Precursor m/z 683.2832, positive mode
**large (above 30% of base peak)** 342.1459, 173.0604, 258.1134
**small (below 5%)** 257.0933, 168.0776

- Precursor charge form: [2M+H]+
- Top-ranked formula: C18H19N3O4
- Which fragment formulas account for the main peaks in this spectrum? 342.1459 C18H20N3O4+, 258.1134 C15H16NO3+, 173.0604 C11H9O2+
- What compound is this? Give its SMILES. Cc1nnc(C2COCCN2C(=O)c2cc3cc(C)c(C)cc3o2)o1
- Which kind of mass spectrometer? Bruker timsTOF Pro 2
- Collision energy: 20/40/60 eV combined
- Collision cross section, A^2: 253.3
